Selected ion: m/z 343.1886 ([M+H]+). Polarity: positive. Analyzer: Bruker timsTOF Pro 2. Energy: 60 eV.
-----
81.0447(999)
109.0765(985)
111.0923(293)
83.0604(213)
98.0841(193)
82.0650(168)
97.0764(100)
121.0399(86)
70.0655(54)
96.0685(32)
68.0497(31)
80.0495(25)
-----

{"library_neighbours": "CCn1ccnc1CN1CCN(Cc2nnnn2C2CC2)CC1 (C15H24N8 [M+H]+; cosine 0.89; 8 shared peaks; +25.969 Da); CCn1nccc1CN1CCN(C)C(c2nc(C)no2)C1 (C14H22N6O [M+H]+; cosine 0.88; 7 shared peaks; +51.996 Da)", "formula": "C17H22N6O2", "rdbe": "10", "smiles": "CCn1ccnc1CN1CCN(Cc2nc(-c3ccco3)no2)CC1"}
